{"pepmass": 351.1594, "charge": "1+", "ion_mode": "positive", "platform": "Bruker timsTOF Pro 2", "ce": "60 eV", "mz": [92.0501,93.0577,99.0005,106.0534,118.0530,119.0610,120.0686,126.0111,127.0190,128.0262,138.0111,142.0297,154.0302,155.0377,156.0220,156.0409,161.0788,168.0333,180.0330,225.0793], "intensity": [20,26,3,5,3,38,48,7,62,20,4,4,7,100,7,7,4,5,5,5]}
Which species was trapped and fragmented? [M+H]+. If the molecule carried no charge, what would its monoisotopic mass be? 350.1510. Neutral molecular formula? C17H23ClN4O2. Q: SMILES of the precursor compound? CCCC(=O)Nc1ccc(Cl)c(NCc2noc(C(C)(C)C)n2)c1.
